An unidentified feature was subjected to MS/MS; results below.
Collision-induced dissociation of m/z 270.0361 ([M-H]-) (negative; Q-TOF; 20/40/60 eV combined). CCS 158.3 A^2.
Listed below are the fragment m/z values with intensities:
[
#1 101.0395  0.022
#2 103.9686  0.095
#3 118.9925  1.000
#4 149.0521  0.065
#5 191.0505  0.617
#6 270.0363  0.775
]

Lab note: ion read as [M-H]-, so M = 270.0361 + 1.0073 = 271.0434 Da.
Entry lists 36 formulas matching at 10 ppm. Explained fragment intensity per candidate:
C12H14ClNO2S 0.0 ppm, 100%
C11H14NO3PS +0.6 ppm, 100%
C7H11F2N3O4S -1.7 ppm, 100%
C10H10FN3O3S +2.5 ppm, 100%
C10H13N3O2S2 -5.7 ppm, 100%
Fragment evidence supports C10H10FN3O3S and C10H13N3O2S2 equally; accepted formula C10H10FN3O3S at +2.5 ppm with RDBE 7.
Subformula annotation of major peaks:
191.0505 C9H6FN3O-, loss of CH3O2S
149.0521 C8H6FN2-, loss of C2H3NO3S
The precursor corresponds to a C10H10FN3O3S species with structure S(C)(=O)(=O)Nc1nnc(-c2cc(F)ccc2C)o1.
